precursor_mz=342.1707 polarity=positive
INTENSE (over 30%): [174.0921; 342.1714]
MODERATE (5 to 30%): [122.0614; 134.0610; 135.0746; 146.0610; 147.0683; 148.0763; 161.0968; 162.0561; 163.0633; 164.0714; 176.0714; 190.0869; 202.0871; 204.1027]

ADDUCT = [M+H]+
CANDIDATE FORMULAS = C13H23N7O2S (+0.1 ppm), C20H23NO4 (+2.1 ppm), C10H27N7O2S2 (-9.8 ppm); 40 CHNOPSFCl formulas within 10 ppm
FORMULA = C20H23NO4
FRAGMENTS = 202.0871 C12H12NO2+; 176.0714 C10H10NO2+; 174.0921 C11H12NO+
RDBE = 10
SMILES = CCc1ccc(OCC(O)COc2ccc3c(c2)CCC(=O)N3)cc1
INSTRUMENT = Bruker timsTOF Pro 2
COLLISION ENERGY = stepped 20/40/60 eV
CCS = 187.9
